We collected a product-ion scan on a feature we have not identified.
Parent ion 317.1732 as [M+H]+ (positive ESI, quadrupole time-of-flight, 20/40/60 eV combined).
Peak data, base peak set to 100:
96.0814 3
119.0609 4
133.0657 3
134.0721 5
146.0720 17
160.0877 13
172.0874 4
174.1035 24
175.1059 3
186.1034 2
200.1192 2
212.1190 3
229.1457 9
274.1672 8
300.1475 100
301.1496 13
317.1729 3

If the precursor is [M+H]+, then M = 317.1732 - 1.0073 = 316.1659 Da.
10 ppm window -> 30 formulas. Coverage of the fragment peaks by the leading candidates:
C12H21FN6O3 0.0 ppm, 63%
C13H25N4O3P -1.6 ppm, 57%
C15H20N6O2 +3.6 ppm, 92%
Most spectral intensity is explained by C15H20N6O2; it sits at +3.6 ppm with RDBE 9.
How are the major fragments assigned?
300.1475 C15H18N5O2+, loss of ammonia (H3N)
229.1457 C13H17N4+, loss of C2H4N2O2
174.1035 C10H12N3+, loss of C5H9N3O2
160.0877 C9H10N3+, loss of C6H11N3O2
146.0720 C8H8N3+, loss of C7H13N3O2
Formula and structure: C15H20N6O2; c1cccc2[nH]c(N3CCCN(CC(=O)NC(N)=O)CC3)nc12
